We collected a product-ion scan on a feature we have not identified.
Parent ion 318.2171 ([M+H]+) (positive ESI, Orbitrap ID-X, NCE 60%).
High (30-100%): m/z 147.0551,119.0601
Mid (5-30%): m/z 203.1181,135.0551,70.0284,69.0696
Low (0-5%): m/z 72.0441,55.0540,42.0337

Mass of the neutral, [M+H]+ basis: 318.2171 - 1.0073 = 317.2098 Da
There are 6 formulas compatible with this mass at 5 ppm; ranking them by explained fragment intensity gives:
C18H27N3O2 -1.6 ppm, 100%
C11H24FN9O +3.3 ppm, 18%
C13H28ClN7 +1.1 ppm, 15%
C11H27N9S -3.7 ppm, 9%
C8H25F2N9O2 -0.3 ppm, 0%
Given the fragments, C18H27N3O2 is the most plausible formula (-1.6 ppm; RDBE 7).
Working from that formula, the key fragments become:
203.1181 C12H15N2O+, loss of C6H13NO
147.0551 C8H7N2O+, loss of C10H21NO
135.0551 C7H7N2O+, loss of C11H21NO
119.0601 C7H7N2+, loss of C11H21NO2
70.0284 C3H4NO+, loss of C15H24N2O
69.0696 C5H9+, loss of C13H19N3O2
55.0540 C4H7+, loss of C14H21N3O2
Here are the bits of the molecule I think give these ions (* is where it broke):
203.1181 *C(=O)Nc1ccccc1N1CCCCC1
69.0696 *CCCCC*
The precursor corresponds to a C18H27N3O2 species with structure CC1COCCN(C(=O)Nc2ccccc2N2CCCCC2)C1.
